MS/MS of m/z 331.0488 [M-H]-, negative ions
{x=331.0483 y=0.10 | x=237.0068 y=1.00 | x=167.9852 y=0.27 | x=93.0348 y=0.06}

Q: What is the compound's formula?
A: C12H11F3N4O2S
Q: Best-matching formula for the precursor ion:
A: C12H10F3N4O2S-
Q: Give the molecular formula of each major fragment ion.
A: 237.0068 C6H4F3N4OS-; 167.9852 C3HF3N3S-; 93.0348 C6H5O-
Q: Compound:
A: 1-(2-phenoxyethyl)-3-[5-(trifluoromethyl)-1,3,4-thiadiazol-2-yl]urea
Q: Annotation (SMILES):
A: O=C(NCCOc1ccccc1)Nc1nnc(C(F)(F)F)s1
Q: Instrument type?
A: Bruker timsTOF Pro 2
Q: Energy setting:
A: 20 eV
Q: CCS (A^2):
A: 170.2
